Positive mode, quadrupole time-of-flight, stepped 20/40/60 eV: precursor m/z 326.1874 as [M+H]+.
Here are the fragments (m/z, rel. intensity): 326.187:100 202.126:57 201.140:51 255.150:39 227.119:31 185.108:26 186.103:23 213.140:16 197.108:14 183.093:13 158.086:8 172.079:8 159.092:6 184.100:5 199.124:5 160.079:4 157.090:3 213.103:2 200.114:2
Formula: C19H23N3O2
Smiles: CC(C)c1c(C)nc2ccccc2c1NC(=O)C1CN(C(C)=O)C1
